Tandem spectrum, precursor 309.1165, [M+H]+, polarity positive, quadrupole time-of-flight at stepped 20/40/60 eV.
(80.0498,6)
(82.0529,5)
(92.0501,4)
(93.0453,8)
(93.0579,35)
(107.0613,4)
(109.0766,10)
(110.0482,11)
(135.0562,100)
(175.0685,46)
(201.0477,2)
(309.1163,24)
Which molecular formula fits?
C14H14F2N4O2
Fragment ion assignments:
175.0685 C7H9F2N2O+, 82.0529 C4H6N2+, 80.0498 C5H6N+
Give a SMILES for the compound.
O=C(NCc1ccncc1)Nc1cccc(OCC(F)F)n1
